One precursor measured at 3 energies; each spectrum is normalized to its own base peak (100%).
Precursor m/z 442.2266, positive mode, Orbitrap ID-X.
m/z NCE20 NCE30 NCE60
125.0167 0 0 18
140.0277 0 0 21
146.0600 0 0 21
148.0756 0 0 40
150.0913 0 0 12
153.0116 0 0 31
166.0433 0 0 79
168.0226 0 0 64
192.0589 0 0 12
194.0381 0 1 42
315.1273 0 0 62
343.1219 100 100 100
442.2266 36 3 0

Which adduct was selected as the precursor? [M+H]+
Formula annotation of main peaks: 343.1219 C17H19N4O2S+; 315.1273 C16H19N4OS+; 194.0381 C8H8N3OS+; 192.0589 C9H10N3S+; 168.0226 C6H6N3OS+; 166.0433 C7H8N3S+; 153.0116 C6H5N2OS+; 150.0913 C9H12NO+
Formula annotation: C23H31N5O2S
Propose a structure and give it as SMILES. COc1ccccc1N1CCN(c2cc(SCC(=O)NC3CCCCC3)ncn2)CC1
Chemical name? N-CYCLOHEXYL-2-({6-[4-(2-METHOXYPHENYL)PIPERAZIN-1-YL]PYRIMIDIN-4-YL}SULFANYL)ACETAMIDE
